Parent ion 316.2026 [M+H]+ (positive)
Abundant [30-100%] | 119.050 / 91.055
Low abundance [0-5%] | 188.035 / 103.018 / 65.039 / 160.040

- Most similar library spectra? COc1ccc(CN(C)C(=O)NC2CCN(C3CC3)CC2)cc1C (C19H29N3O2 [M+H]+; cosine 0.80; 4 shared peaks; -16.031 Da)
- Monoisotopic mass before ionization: 315.1947
- Deduce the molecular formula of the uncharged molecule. C18H25N3O2
- Formula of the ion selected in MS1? C18H26N3O2+
- Peak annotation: 119.050 C8H7O+; 91.055 C7H7+
- Give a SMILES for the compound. Cc1ccccc1C(=O)N1CCN2C(=O)N(CC(C)C)CC2C1
- Instrument: Bruker timsTOF Pro 2
- Energy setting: 40 eV
- Collision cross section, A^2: 179.6
